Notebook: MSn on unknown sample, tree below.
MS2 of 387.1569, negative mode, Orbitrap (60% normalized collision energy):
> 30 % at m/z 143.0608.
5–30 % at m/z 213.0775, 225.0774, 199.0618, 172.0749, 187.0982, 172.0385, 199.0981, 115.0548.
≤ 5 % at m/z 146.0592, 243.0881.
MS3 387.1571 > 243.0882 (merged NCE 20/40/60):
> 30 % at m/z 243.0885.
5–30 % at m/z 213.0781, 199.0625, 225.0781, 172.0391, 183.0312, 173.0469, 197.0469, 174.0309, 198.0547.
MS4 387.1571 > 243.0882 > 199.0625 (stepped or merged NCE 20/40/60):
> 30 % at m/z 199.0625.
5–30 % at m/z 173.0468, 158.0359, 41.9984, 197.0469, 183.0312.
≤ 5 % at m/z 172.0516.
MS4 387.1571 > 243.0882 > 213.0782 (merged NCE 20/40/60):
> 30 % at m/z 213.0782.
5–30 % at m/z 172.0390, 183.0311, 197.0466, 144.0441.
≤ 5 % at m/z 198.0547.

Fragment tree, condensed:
C21H19N6O2- -(C9H8N2)-> C12H11N4O2- -(C2H4O)-> C10H7N4O-
C21H19N6O2- -(C9H8N2)-> C12H11N4O2- -(CH2O)-> C11H9N4O-
{"adduct": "[M-H]-", "formula": "C21H20N6O2", "smiles": "O=C(Nc1ccc2nc(N3CCOCC3)[nH]c2c1)c1cn[nH]c1-c1ccccc1"}
